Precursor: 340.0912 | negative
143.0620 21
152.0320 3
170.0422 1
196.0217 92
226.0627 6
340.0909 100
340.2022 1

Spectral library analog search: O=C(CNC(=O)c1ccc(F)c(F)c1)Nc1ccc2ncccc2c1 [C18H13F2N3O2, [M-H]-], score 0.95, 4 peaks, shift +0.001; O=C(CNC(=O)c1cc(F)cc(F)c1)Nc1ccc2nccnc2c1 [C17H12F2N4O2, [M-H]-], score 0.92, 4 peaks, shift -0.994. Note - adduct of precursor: [M-H]-. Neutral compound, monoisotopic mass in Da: 341.0976. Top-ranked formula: C18H13F2N3O2. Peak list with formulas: 226.0627 C12H8N3O2-; 196.0217 C9H4F2NO2-; 152.0320 C8H4F2N-; 143.0620 C9H7N2-. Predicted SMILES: C(=O)(CNC(=O)c1cc(F)cc(F)c1)Nc1ccc2ncccc2c1. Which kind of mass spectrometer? Bruker timsTOF Pro 2. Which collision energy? 20 eV. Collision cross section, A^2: 180.5.
